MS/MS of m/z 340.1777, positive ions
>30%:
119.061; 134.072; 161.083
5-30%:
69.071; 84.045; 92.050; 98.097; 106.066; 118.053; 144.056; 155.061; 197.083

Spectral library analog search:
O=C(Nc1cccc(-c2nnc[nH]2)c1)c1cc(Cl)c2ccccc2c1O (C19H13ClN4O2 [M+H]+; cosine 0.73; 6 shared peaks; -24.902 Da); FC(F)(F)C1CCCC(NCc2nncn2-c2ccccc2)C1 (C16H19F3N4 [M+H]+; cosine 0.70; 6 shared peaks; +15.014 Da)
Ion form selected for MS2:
[M+H]+
Monoisotopic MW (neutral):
339.1695
What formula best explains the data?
C18H21N5O2
Which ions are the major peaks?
197.083 C11H9N4+; 161.083 C8H9N4+; 155.061 C10H7N2+; 144.056 C8H6N3+; 119.061 C7H7N2+; 98.097 C6H12N+; 92.050 C6H6N+; 84.045 C4H6NO+
What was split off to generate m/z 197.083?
C7H13NO2
Canonical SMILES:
O=C(Nc1ccccc1-c1nnc[nH]1)C1CC(=O)N(C2CCCC2)C1
What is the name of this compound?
1-cyclopentyl-5-oxo-N-[2-(4H-1,2,4-triazol-3-yl)phenyl]pyrrolidine-3-carboxamide
Instrument:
Bruker timsTOF Pro 2
Energy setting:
60 eV
CCS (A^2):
178.5
